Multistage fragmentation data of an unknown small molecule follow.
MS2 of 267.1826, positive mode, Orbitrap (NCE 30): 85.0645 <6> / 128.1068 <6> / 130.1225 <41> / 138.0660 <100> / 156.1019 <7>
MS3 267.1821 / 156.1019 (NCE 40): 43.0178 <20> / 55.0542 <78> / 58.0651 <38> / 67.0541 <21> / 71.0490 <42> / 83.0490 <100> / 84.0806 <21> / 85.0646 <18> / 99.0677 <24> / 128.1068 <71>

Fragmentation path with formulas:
C13H23N4O2+, minus C5H9N3 gives C8H14NO2+
{"adduct": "[M+H]+", "formula": "C13H22N4O2", "name": "1-(1,3-dimethyl-1H-pyrazol-5-yl)-3-ethyl-3-[(oxolan-2-yl)methyl]urea", "smiles": "CCN(CC1CCCO1)C(=O)Nc1cc(C)nn1C"}
